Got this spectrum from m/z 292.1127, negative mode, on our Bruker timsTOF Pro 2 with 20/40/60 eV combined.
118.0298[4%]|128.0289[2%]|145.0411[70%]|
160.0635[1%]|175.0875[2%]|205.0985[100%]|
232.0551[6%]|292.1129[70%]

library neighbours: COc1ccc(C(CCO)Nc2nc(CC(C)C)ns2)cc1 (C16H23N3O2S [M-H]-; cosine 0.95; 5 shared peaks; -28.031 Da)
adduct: [M-H]-
formula: C14H19N3O2S
rdbe: 7
smiles: CCc1nsc(NC(CCO)c2ccc(OC)cc2)n1
